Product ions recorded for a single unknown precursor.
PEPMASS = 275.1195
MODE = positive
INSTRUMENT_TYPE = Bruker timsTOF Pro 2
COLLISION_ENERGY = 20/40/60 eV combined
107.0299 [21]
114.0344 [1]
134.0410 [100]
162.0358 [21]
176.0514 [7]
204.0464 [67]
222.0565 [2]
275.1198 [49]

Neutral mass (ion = [M+H]+): 275.1195 - 1.0073 = 274.1122 Da.
25 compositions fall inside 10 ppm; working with C15H15FN2O2 (+1.7 ppm; RDBE 9).
Product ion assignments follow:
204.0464 C11H7FNO2+, loss of pyrrolidine (C4H9N)
176.0514 C10H7FNO+, loss of C5H9NO
162.0358 C9H5FNO+, loss of C6H11NO
134.0410 C8H5FN+, loss of C7H11NO2
Hence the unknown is Cc1oc(-c2ccccc2F)nc1C(=O)N1CCCC1, corresponding to C15H15FN2O2.
